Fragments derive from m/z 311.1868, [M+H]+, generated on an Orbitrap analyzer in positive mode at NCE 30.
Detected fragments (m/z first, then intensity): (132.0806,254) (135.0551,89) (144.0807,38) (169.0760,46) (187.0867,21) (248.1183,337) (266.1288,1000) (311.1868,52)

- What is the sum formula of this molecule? C18H22N4O
- Write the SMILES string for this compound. CN(C)C(=O)c1cccnc1N1CCC(c2ccccn2)CC1
